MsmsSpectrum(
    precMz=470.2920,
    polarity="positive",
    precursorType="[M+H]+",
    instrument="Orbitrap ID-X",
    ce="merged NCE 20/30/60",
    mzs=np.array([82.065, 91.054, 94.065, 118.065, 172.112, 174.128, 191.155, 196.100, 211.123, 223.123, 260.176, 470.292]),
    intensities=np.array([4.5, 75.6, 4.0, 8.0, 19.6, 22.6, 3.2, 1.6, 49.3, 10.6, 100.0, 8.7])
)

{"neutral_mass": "469.2842", "precursor_ion": "C29H36N5O+", "fragments": "260.176 C15H22N3O+, 223.123 C15H15N2+, 211.123 C14H15N2+, 174.128 C12H16N+, 172.112 C12H14N+, 118.065 C8H8N+, 91.054 C7H7+, 82.065 C5H8N+", "diagnostic_ions": "91.054 = benzyl/tropylium", "formula": "C29H35N5O", "rdbe": "15", "class": "Organoheterocyclic compounds > Piperidines > Benzylpiperidines", "groups": "amide; tertiary amine; benzene ring; piperidine; pyrazole", "name": "N-(1-BENZYLPIPERIDIN-4-YL)-2-{4-[1-(4-METHYLPHENYL)-1H-PYRAZOL-4-YL]-1,2,3,6-TETRAHYDROPYRIDIN-1-YL}ACETAMIDE", "smiles": "C1CN(CC(=O)NC2CCN(Cc3ccccc3)CC2)CC=C1c1cnn(-c2ccc(C)cc2)c1"}
